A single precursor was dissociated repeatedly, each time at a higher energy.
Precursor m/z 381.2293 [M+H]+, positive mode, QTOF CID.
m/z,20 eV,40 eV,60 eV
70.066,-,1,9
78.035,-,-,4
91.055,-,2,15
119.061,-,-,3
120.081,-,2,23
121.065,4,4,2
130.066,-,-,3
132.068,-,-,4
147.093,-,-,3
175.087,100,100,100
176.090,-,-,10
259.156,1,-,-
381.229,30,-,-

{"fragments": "175.087 C10H11N2O+; 120.081 C8H10N+; 91.055 C7H7+", "formula": "C22H28N4O2", "smiles": "COc1ccccc1CN1CCN(C(=O)c2ccc(N3CCCC3)nc2)CC1", "name": "1-[(2-methoxyphenyl)methyl]-4-[6-(pyrrolidin-1-yl)pyridine-3-carbonyl]piperazine"}
